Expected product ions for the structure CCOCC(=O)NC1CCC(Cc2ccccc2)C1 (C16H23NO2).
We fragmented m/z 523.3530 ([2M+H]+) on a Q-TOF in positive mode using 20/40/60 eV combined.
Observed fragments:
| m/z | rel. int. |
|---|---|
| 81.0708 | 2 |
| 91.0544 | 9 |
| 104.0711 | 13 |
| 188.1441 | 2 |
| 262.1812 | 100 |
Collision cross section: 241.9
